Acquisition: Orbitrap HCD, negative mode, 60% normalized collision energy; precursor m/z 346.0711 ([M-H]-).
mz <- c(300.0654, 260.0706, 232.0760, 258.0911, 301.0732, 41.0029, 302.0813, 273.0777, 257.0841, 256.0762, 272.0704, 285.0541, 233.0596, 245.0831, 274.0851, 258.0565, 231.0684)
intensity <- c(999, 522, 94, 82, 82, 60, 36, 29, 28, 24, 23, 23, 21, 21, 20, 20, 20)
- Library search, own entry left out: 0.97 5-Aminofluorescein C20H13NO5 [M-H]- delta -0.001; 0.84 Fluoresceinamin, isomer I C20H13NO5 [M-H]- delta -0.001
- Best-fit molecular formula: C20H13NO5
- formula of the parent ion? C20H12NO5-
- Annotate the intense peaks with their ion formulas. 301.0732 C19H11NO3-; 300.0654 C19H10NO3-; 258.0911 C18H12NO-
- Molecule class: 1-benzopyrans
- Proposed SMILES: Nc1ccc2c(c1)C1(OC2=O)c2ccc(O)cc2Oc2cc(O)ccc21
- Compound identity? 6-Aminofluorescein
